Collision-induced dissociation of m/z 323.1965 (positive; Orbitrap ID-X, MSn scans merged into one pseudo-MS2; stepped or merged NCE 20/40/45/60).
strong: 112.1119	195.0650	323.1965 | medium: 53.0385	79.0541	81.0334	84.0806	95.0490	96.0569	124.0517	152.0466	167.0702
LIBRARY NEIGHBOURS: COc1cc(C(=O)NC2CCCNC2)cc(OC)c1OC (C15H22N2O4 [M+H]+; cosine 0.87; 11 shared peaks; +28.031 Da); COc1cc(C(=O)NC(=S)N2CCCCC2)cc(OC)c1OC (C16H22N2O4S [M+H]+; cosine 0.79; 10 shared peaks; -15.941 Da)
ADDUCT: [M+H]+
FORMULA: C17H26N2O4
FRAGMENTS: 195.0650 C10H11O4+; 112.1119 C7H14N+; 53.0385 C4H5+
SMILES: CCN1CCCC1CNC(=O)c1cc(OC)c(OC)c(OC)c1
